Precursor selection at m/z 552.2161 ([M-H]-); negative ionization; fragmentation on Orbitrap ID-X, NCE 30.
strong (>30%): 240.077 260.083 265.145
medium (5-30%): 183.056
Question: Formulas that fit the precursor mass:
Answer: C19H41FN3O10PS (-0.1 ppm), C30H28FN7O3 (-0.7 ppm), C27H37FNO8P (-1.3 ppm); 205 CHNOPSFCl formulas within 5 ppm
Question: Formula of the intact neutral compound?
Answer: C30H28FN7O3
Question: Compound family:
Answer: Ethers
Question: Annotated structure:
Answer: CNC(=O)c1cc(Oc2ccc(NC(=O)Nc3cc(C(C)(C)C)nn3-c3ccc4ncccc4c3)c(F)c2)ccn1
Question: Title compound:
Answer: Rebastinib
